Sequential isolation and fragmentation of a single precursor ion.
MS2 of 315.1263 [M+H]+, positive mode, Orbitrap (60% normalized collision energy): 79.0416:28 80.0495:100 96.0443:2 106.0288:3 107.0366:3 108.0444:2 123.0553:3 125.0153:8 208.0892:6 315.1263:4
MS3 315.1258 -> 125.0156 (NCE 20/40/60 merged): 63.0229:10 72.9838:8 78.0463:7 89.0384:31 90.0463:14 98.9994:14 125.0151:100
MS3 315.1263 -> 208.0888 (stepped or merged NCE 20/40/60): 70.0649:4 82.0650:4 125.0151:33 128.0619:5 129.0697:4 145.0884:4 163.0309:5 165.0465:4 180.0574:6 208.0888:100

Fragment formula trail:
C18H20ClN2O+ -(C11H14N2O)-> C7H6Cl+
C18H20ClN2O+ -(C6H5NO)-> C12H15ClN+
1. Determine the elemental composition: C18H19ClN2O
2. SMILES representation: O=C(c1ccncc1)N1CCCCC(c2ccc(Cl)cc2)C1
